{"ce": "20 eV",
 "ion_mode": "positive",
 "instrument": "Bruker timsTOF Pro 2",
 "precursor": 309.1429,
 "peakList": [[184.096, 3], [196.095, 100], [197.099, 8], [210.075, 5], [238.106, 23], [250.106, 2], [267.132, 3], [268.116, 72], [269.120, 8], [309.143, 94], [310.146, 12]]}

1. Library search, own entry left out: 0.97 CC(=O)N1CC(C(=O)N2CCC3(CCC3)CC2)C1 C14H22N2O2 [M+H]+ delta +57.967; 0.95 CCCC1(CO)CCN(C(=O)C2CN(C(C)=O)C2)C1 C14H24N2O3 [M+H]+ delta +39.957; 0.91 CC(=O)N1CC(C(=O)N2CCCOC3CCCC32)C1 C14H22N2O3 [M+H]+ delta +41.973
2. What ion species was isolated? [M+H]+
3. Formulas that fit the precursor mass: C13H19F3N2O3 (+2.7 ppm), C18H25ClS (-3.0 ppm), C17H22FO2P (+4.8 ppm), C12H21FN2O6 (-8.9 ppm); 32 CHNOPSFCl formulas within 10 ppm
4. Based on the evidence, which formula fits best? C13H19F3N2O3
5. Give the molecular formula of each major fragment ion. 238.106 C10H15F3NO2+; 210.075 C8H11F3NO2+; 196.095 C8H13F3NO+
6. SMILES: CC(=O)N1CC(C(=O)N2CCCC(O)(C(F)(F)F)CC2)C1
7. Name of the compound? 1-{3-[4-hydroxy-4-(trifluoromethyl)azepane-1-carbonyl]azetidin-1-yl}ethan-1-one
